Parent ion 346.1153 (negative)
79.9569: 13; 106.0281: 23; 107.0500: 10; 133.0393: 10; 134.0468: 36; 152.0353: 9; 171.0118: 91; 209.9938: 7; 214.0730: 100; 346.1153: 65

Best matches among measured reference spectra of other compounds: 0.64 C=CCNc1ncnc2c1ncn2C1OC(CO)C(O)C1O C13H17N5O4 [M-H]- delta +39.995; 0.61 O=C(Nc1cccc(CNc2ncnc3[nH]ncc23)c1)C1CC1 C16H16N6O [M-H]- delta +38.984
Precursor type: [M-H]-
Neutral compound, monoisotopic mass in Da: 347.1230
Molecular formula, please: C15H17N5O5
Fragment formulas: 214.0730 C10H8N5O-, 134.0468 C5H4N5-, 133.0393 C5H3N5-
Neutral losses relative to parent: C5H8O4 (an anhydropentose) to 214.0730
Diagnostic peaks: 134.0468 = deprotonated adenine
Name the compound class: Nucleosides, nucleotides, and analogues / Purine nucleosides
Pathway/superclass/class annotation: Alkaloids; Pseudoalkaloids; Purine alkaloids
Functional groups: alcohol; furan; imidazole; pyrimidine
Which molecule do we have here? Kinetin riboside
Suggested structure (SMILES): OCC1OC(n2cnc3c(NCc4ccco4)ncnc32)C(O)C1O
Known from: Cocos nucifera
Which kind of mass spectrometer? Orbitrap ID-X
Collision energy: stepped or merged NCE 20/30/60
